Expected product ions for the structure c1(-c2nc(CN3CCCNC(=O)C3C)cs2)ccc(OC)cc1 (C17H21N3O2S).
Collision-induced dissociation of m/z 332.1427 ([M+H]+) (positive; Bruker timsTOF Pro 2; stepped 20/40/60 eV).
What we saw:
(70.995 | 3); (134.061 | 25); (177.038 | 4); (204.049 | 100); (221.075 | 8); (233.075 | 10); (247.091 | 16); (261.106 | 6); (304.148 | 28); (332.143 | 13)
CCS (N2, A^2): 175.9
